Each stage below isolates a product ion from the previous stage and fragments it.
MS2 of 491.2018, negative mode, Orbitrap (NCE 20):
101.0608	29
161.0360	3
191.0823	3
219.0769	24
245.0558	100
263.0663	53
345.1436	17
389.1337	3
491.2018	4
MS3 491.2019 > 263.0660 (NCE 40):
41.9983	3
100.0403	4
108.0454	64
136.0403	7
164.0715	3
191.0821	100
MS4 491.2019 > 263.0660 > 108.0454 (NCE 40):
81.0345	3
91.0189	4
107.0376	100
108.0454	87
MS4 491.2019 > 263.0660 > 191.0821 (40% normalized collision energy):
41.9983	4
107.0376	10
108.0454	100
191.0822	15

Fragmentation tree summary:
C24H31N2O9- -(C12H20O4)-> C12H11N2O5- -(C6H5NO4)-> C6H6NO-
C24H31N2O9- -(C12H20O4)-> C12H11N2O5- -(C2O3)-> C10H11N2O2-
- Which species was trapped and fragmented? [M-H]-
- Candidate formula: C24H32N2O9
- To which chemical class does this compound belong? Benzenoids > Benzene and substituted derivatives > Benzoic acids and derivatives
- 2D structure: CC=C(NC(=O)c1cccc(NC=O)c1O)C(=O)OC(C)C(OC(=O)C(C)CC)C(CC)C(=O)O
